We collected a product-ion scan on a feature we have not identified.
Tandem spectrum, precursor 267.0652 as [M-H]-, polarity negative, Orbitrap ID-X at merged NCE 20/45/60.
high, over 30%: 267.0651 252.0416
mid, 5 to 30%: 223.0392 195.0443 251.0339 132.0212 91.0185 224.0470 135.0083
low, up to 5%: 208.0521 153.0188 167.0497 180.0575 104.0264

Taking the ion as [M-H]-, the neutral mass is 267.0652 + 1.0073 = 268.0725 Da.
The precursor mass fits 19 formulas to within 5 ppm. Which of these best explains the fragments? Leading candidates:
C10H13N4O3P -0.2 ppm, 55%
C14H14F2OS -3.2 ppm, 78%
C8H13F5O4 -3.4 ppm, 80%
C16H12O4 -4.0 ppm, 100%
C7H14FN4O4P -4.5 ppm, 96%
Scoring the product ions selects C16H12O4 (mass error -4.0 ppm, RDBE 11).
Fragment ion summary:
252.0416 C15H8O4-, loss of a methyl radical (CH3)
251.0339 C15H7O4-, loss of CH4
224.0470 C14H8O3-, loss of C2H3O
223.0392 C14H7O3-, loss of C2H4O
208.0521 C14H8O2-, loss of C2H3O2
132.0212 C8H4O2-, loss of C8H7O2
91.0185 C6H3O-, loss of C10H8O3
Structural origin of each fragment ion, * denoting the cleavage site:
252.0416 *Oc1ccc(-c2coc3cc(O)ccc3c2=O)cc1
251.0339 *Oc1ccc(-c2coc3cc(O)ccc3c2=O)cc1
91.0185 *Oc1ccc(*)cc1
Hit: formononetin, C16H12O4, COc1ccc(-c2coc3cc(O)ccc3c2=O)cc1
Predicted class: Isoflavonoids / O-methylated isoflavonoids
